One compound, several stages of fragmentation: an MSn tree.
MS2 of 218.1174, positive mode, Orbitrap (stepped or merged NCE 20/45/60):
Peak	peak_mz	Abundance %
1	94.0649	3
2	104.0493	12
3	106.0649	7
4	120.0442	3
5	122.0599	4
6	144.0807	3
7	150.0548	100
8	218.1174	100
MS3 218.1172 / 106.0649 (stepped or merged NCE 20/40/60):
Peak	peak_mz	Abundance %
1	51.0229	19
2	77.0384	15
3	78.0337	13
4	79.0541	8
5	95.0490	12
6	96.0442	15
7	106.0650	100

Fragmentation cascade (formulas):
C13H16NO2+, minus C6H8O2 gives C7H8N+
ADDUCT: [M+H]+
FORMULA: C13H15NO2
SMILES: O=C(O)C1(c2cccnc2)CC2(CCC2)C1
